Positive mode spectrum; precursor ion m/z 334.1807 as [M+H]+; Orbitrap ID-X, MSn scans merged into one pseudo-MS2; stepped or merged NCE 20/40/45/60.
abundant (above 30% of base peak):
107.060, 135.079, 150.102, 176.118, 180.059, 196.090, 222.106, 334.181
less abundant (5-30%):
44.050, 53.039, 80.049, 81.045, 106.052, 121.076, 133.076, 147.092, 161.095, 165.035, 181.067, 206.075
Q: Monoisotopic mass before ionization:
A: 333.1736
Q: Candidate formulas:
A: C15H23N7S (-0.4 ppm), C19H24FNO3 (-1.8 ppm), C14H27F4NOS (-4.6 ppm); 16 CHNOPSFCl formulas within 5 ppm
Q: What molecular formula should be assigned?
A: C15H23N7S
Q: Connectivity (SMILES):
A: CCc1cc(N2CCN(CCn3nccn3)CC2)nc(SC)n1
Q: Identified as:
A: 4-ethyl-2-(methylsulfanyl)-6-{4-[2-(2H-1,2,3-triazol-2-yl)ethyl]piperazin-1-yl}pyrimidine
